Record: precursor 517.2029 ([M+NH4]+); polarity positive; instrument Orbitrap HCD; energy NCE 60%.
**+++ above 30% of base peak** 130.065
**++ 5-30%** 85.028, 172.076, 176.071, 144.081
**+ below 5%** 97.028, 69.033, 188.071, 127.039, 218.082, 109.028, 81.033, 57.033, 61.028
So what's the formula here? C22H29NO12
Assign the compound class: Nucleoside and nucleotide analogues / 1-pyranosylindoles
What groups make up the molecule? carboxylic acid; alcohol; glycoside; benzene ring; indole
Which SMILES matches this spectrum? O=C(O)Cc1cn(C2OC(CO)C(O)C(O)C2OC2OC(CO)C(O)C(O)C2O)c2ccccc12
